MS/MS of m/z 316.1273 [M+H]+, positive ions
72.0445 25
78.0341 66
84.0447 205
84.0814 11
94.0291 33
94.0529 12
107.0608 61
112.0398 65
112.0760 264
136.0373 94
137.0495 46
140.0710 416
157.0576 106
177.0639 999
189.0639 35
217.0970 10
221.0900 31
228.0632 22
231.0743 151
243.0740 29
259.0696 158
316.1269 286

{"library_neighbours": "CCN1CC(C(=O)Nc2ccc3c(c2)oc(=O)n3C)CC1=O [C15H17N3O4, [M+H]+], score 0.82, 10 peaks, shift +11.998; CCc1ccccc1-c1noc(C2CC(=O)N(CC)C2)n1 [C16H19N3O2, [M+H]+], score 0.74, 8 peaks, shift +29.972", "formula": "C14H16F3N3O2", "precursor_ion": "C14H17F3N3O2+", "fragments": "177.0639 C7H8F3N2+, 140.0710 C7H10NO2+, 112.0760 C6H10NO+", "groups": "amide; lactam; pyridine; trifluoromethyl", "smiles": "CCN1CC(C(=O)N(CC(F)(F)F)c2ccccn2)CC1=O", "name": "1-ethyl-5-oxo-N-(pyridin-2-yl)-N-(2,2,2-trifluoroethyl)pyrrolidine-3-carboxamide", "instrument": "Bruker timsTOF Pro 2", "collision_energy": "20/40/60 eV combined", "ccs": "166.4"}
